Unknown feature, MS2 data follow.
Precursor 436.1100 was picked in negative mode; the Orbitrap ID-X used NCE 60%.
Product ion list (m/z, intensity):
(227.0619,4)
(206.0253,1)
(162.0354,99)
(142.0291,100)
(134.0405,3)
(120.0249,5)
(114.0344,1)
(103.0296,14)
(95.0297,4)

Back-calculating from [M+HCOO]-, 436.1100 - 44.9982 yields a neutral mass of 391.1118 Da.
Mass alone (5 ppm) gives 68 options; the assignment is C22H15F2N3O2, error -3.7 ppm, RDBE 16.
Diagnostic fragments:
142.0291 C9H4NO-, loss of C14H12F2N2O3
134.0405 C8H5FN-, loss of C15H11FN2O4
120.0249 C7H3FN-, loss of C16H13FN2O4
103.0296 C6H3N2-, loss of C17H13F2NO4
95.0297 C6H4F-, loss of C17H12FN3O4
Correct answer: Fc1cccc(C(NC(=O)c2cc(=O)[nH]c3ccc(F)cc23)c2ccccn2)c1 with formula C22H15F2N3O2
